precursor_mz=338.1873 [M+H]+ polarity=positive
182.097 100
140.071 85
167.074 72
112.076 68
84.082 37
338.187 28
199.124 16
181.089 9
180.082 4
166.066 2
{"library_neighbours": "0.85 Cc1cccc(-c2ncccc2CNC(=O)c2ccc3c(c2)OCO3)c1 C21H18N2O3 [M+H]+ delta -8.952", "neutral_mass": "337.1790", "formula": "C20H23N3O2", "precursor_ion": "C20H24N3O2+", "fragments": "182.097 C13H12N+; 167.074 C12H9N+; 140.071 C7H10NO2+; 112.076 C6H10NO+; 84.082 C5H10N+", "diagnostic_ions": "84.082 = tetrahydropyridinium (piperidine type)", "smiles": "Cc1cccc(C(NC(=O)CN2CCCCC2=O)c2ccccn2)c1", "instrument": "Bruker timsTOF Pro 2", "collision_energy": "20/40/60 eV combined", "ccs": "181.2"}
